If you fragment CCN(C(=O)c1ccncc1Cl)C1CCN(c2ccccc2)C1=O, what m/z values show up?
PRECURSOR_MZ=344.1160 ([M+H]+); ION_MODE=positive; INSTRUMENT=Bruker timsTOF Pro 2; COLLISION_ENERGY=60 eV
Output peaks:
Large (30-100%) at m/z 84.9840 106.0655 [C7H8N+] 111.9951 [C5H3ClN+] 114.0110 [C5H5ClN+] 139.9904 [C6H3ClNO+].
Medium (5-30%) at m/z 76.0184 [C5H2N+] 77.0387 [C6H5+] 78.0340 [C5H4N+] 79.0541 [C6H7+] 104.0500 [C7H6N+] 117.0578 [C8H7N+] 128.0265 130.0655 [C9H8N+] 132.0447 [C8H6NO+] 132.0816 [C9H10N+] 160.0764 [C10H10NO+].
Ion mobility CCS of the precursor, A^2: 183.6
